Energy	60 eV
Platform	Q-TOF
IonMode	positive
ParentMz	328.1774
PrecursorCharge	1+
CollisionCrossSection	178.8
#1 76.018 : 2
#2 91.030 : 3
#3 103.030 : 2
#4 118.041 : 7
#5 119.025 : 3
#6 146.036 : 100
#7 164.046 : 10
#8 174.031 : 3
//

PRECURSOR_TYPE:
[M+H]+
Possible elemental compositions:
C17H21N5O2 (+1.8 ppm), C9H25N7O4S (+3.8 ppm), C13H29NO6S (-4.4 ppm), C10H26FN7S2 (+8.0 ppm), C15H31Cl2NO2 (-9.4 ppm); 30 CHNOPSFCl formulas within 10 ppm
Molecular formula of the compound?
C17H21N5O2
Precursor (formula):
C17H22N5O2+
Main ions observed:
146.036 C7H4N3O+; 118.041 C6H4N3+
Which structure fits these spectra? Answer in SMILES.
O=C(c1cc2c(=O)[nH]cnc2cn1)N1CCCC(N2CCCC2)C1
